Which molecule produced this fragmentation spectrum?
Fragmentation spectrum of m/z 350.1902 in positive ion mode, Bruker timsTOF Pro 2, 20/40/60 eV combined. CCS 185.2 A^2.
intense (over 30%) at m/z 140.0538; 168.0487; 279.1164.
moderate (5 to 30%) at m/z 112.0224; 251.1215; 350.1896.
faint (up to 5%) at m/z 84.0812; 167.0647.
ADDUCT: [M+H]+
NEUTRAL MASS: 349.1824
PRECURSOR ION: C18H28N3O2S+
FRAGMENTS: 279.1164 C14H19N2O2S+; 251.1215 C13H19N2OS+; 168.0487 C8H10NOS+; 167.0647 C8H11N2S+; 140.0538 C7H10NS+; 112.0224 C5H6NS+
FORMULA: C18H27N3O2S
SMILES: Cc1nc(CCCC(=O)NC2(C(=O)NCC3CC3)CCCC2)cs1
